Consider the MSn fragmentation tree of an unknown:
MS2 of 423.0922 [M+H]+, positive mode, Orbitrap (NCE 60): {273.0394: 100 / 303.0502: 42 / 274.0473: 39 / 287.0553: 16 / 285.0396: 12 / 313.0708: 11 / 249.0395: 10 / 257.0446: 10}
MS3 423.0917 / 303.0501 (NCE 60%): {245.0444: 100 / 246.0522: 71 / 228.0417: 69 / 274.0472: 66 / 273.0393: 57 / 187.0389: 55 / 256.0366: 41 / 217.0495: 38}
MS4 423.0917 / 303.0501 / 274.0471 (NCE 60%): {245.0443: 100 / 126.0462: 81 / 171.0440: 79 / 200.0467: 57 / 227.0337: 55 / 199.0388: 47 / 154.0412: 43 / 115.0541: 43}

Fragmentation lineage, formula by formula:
C19H19O11+, minus C4H8O4 gives C15H11O7+, minus CHO gives C14H10O6+
formula: C19H18O11
class: Benzopyrans / 1-benzopyrans
name: Isomangiferin
smiles: O=c1c2cc(O)c(O)cc2oc2c(C3OC(CO)C(O)C(O)C3O)c(O)cc(O)c12
reported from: Iris domestica, Mangifera indica and others
